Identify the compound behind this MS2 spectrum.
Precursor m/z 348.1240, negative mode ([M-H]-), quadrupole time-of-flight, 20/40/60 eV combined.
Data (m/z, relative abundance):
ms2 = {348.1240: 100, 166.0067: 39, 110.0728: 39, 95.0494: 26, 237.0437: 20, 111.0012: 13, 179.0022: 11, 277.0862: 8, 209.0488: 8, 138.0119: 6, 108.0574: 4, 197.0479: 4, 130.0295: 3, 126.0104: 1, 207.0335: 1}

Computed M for [M-H]-: 348.1240 + 1.0073 = 349.1313
Got 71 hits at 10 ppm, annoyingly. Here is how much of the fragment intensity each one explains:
C11H17F2N7O4 +0.8 ppm, 100%
C16H20ClN5O2 +2.1 ppm, 100%
C14H19N7O2S -2.3 ppm, 100%
C15H20N5O3P +2.6 ppm, 100%
C11H21Cl2N9 +4.5 ppm, 100%
Equally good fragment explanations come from C16H20ClN5O2 and C11H21Cl2N9. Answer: C16H20ClN5O2, with +2.1 ppm error and RDBE 9.
So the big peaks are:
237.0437 C11H10ClN2O2-, loss of C5H9N3
179.0022 C8H4ClN2O-, loss of C8H15N3O
166.0067 C8H5ClNO-, loss of C8H14N4O
111.0012 C6H4Cl-, loss of C10H15N5O2
110.0728 C5H8N3-, loss of C11H11ClN2O2
Pieces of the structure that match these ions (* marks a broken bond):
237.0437 *C(=O)CNc1ccc(Cl)cc1C(=O)NCC
111.0012 *c1ccc(Cl)cc1*
110.0728 *Nc1cc(C)nn1C
The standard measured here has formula C16H20ClN5O2 and structure CCNC(=O)c1cc(Cl)ccc1NCC(=O)Nc1cc(C)nn1C.
